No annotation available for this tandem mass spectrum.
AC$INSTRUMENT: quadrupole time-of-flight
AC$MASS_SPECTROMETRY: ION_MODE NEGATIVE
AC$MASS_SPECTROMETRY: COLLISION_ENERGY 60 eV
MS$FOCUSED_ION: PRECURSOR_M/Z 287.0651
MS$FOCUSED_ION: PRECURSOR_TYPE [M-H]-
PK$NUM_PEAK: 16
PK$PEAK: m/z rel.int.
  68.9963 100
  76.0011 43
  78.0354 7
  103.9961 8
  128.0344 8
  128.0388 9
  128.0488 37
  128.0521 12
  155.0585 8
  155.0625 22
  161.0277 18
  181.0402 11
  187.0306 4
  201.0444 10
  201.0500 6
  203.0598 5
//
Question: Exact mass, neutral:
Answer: 288.0722
Question: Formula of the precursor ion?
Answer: C12H10F3N2O3-
Question: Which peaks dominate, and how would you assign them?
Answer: 181.0402 C11H5N2O-; 161.0277 C9H4FNO-; 128.0488 C9H6N-; 76.0011 C2F2N-; 68.9963 CF3-
Question: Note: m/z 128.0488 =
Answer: C9H6N-
Question: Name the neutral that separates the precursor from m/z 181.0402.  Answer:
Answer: CH5F3O2
Question: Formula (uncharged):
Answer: C12H11F3N2O3
Question: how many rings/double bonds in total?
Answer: 7
Question: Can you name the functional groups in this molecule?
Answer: amide; carbamate; benzene ring; trifluoromethyl
Question: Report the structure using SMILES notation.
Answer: O=C(NCC(F)(F)F)c1ccc(N2CCOC2=O)cc1
